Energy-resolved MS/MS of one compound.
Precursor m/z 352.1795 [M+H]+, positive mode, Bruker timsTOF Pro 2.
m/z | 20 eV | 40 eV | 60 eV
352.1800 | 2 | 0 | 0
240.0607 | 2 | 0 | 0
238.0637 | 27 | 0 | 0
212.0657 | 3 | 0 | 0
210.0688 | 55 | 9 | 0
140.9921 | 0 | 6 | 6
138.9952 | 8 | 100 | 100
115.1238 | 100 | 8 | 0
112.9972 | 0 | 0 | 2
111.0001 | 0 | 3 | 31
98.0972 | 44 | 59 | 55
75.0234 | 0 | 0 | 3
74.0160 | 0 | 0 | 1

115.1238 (C6H15N2+) is most intense at low collision energy but is overtaken by 138.9952 (C7H4ClO+) at high collision energy.
1. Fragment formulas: 238.0637 C12H13ClNO2+, 210.0688 C11H13ClNO+, 138.9952 C7H4ClO+, 115.1238 C6H15N2+, 111.0001 C6H4Cl+, 98.0972 C6H12N+
2. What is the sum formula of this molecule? C18H26ClN3O2
3. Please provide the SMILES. CC(C)C(NC(=O)c1ccccc1Cl)C(=O)N1CCC(CN)CC1
